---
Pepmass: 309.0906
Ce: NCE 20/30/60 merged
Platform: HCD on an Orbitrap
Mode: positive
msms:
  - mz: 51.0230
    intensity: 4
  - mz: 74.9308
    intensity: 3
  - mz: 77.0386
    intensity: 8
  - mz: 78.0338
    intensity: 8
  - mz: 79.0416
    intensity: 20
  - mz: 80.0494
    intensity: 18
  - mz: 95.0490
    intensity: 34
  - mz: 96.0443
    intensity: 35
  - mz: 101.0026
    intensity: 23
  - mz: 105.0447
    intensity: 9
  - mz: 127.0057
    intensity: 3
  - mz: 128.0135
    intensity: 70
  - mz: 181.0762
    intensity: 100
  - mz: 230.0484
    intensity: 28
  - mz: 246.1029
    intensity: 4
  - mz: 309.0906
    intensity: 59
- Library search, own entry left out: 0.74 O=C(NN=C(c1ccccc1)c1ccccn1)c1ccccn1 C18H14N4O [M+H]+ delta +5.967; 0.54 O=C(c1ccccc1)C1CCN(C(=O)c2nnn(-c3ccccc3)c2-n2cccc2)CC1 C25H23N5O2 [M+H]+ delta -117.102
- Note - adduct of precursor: [M+H]+
- Exact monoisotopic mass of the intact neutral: 308.0829
- Elemental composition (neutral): C17H13ClN4
- Exercise: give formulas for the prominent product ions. 230.0484 C12H9ClN3+; 181.0762 C12H9N2+; 128.0135 C5H5ClN2+; 80.0494 C5H6N+; 79.0416 C5H5N+
- Characteristic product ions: 77.0386 = phenyl
- Please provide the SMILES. Clc1ccc(NN=C(c2ccccc2)c2ccccn2)nc1
- What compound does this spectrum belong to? JIB 04
